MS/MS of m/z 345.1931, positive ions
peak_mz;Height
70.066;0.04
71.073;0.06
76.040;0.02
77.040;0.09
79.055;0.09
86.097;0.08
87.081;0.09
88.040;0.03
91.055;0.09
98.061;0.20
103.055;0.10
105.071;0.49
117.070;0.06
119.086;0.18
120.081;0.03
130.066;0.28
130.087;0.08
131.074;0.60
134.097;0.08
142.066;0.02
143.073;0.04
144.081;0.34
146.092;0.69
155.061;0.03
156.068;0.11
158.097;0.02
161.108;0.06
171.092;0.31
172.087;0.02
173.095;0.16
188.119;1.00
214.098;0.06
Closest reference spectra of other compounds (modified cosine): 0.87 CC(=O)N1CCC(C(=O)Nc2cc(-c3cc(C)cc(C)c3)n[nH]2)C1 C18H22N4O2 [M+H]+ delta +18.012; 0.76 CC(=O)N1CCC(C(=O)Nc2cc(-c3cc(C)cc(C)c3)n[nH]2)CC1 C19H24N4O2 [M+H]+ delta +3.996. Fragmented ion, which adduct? [M+H]+. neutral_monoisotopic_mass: 344.1848. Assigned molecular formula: C18H24N4O3. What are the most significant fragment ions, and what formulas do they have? 188.119 C11H14N3+; 171.092 C11H11N2+; 156.068 C10H8N2+; 105.071 C8H9+; 98.061 C5H8NO+. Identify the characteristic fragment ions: 77.040 = phenyl. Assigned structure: COC(=O)NC(C(=O)Nc1cc(-c2cc(C)cc(C)c2)n[nH]1)C(C)C. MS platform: Bruker timsTOF Pro 2. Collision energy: 60 eV. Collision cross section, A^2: 191.4.
